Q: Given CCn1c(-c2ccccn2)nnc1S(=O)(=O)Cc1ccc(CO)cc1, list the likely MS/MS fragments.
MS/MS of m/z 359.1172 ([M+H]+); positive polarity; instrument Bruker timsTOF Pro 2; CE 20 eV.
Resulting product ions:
dominant: 295.156 175.099 121.065 | intermediate: 359.117 341.107 277.145 267.124 249.114
CCS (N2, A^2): 176.8
